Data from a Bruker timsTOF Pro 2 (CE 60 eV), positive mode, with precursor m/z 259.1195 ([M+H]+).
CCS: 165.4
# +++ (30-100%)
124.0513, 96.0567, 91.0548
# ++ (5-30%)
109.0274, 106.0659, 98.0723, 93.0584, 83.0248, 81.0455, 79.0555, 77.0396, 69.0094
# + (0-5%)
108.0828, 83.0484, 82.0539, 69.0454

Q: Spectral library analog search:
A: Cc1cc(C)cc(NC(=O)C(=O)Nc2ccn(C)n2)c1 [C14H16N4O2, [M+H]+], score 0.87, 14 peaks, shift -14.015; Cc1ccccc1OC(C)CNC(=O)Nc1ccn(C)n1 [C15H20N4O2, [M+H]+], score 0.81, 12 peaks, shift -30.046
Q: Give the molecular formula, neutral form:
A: C13H14N4O2
Q: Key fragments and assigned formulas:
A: 124.0513 C5H6N3O+; 96.0567 C4H6N3+; 93.0584 C6H7N+; 91.0548 C7H7+; 79.0555 C6H7+
Q: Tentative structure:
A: Cc1cccc(NC(=O)C(=O)Nc2ccn(C)n2)c1
